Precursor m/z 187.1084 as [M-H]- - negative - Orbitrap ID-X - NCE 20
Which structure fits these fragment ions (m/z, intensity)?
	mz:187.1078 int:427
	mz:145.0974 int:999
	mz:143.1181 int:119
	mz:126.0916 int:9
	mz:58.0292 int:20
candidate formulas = C8H16N2O3 (-2.2 ppm)
formula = C8H16N2O3
fragments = 145.0974 C6H13N2O2-; 143.1181 C7H15N2O-
class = Organic acids and derivatives > Carboxylic acids and derivatives
smiles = CC(=O)NC(CCCCN)C(=O)O
